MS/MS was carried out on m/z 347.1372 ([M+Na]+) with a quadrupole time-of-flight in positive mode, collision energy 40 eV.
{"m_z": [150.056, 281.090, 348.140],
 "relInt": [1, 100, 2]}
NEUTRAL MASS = 324.1474
CANDIDATE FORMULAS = C19H20N2O3 (+1.8 ppm), C15H24F3O2P (+4.3 ppm), C14H18F2N6O (-9.4 ppm); 41 CHNOPSFCl formulas within 10 ppm
FORMULA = C19H20N2O3
FRAGMENTS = 281.090 C14H14N2NaO3+
SMILES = c1cccc2c1NC(=O)C(CC(=O)N1CC3C4C=CC(C4)C3C1)O2
